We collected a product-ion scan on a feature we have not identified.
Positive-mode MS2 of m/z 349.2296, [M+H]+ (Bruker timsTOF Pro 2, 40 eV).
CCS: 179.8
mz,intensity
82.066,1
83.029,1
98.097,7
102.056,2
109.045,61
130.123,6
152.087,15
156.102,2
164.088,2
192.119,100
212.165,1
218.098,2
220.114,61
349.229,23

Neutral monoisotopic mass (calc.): 348.2213
Write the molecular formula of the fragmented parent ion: C20H30FN2O2+
Assign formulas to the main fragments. 220.114 C13H15FNO+; 192.119 C12H15FN+; 152.087 C9H11FN+; 109.045 C7H6F+; 98.097 C6H12N+
Deduce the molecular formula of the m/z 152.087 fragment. C9H11FN+
Loss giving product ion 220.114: C7H15NO
Identify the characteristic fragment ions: 109.045 = fluorobenzyl
Proposed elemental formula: C20H29FN2O2
Sum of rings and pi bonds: 7
Contained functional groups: amide; methoxy; tertiary amine; benzene ring; piperidine; aryl fluoride
Structure, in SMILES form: COC1CCCN(C(=O)C2CCCN(Cc3cccc(F)c3)C2)CC1
